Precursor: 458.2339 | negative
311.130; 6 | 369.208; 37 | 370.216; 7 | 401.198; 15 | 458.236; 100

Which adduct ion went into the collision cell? [M-H]-. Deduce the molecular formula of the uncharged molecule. C29H33NO4. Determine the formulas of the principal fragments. 401.198 C26H27NO3-; 370.216 C26H28NO-. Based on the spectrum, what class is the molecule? Terphenyls. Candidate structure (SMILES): CC(C)(C)c1cc(-c2cc(-c3ccc(C(=O)O)cc3)ccc2OCCO)ccc1N1CCCC1. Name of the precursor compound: Trifarotene. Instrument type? Orbitrap ID-X, MSn scans merged into one pseudo-MS2. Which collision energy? merged NCE 20/40/45/60.
